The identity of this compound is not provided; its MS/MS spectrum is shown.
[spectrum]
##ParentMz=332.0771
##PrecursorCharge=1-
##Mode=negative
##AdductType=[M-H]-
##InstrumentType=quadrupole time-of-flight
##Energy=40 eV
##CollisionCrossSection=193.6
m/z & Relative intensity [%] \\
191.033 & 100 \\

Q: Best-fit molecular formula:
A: C17H16FNO3S
Q: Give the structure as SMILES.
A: Cc1cc(C(=O)N2CCC(C(=O)O)C2)sc1-c1ccc(F)cc1
Q: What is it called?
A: 1-[5-(4-fluorophenyl)-4-methylthiophene-2-carbonyl]pyrrolidine-3-carboxylic acid
